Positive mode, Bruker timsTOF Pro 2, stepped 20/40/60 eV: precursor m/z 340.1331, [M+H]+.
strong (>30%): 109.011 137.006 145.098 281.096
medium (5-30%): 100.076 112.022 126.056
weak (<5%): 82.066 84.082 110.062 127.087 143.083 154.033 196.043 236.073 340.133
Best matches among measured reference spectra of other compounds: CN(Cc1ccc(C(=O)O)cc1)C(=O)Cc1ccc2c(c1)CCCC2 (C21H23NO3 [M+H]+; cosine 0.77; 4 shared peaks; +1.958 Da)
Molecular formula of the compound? C15H21N3O4S
State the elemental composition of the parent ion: C15H22N3O4S+
Identify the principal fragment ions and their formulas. 281.096 C13H17N2O3S+; 145.098 C6H13N2O2+; 137.006 C7H5OS+; 109.011 C6H5S+; 100.076 C5H10NO+
SMILES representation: CC(=O)NC(CC(=O)N1CCCC(O)(C(N)=O)C1)c1cccs1
